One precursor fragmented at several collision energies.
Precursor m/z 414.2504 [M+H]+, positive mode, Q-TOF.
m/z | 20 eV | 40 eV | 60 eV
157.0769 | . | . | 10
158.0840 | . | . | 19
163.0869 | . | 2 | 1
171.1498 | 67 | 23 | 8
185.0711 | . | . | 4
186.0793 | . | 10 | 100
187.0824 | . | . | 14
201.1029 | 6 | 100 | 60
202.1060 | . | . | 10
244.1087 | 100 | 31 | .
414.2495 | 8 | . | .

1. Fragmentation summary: 244.1087 C13H14N3O2+; 201.1029 C12H13N2O+; 171.1498 C9H19N2O+; 158.0840 C10H10N2+
2. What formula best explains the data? C22H31N5O3
3. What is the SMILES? COc1cccc(C(NC(=O)N2CCN(CC3CCCO3)CC2)c2nccn2C)c1
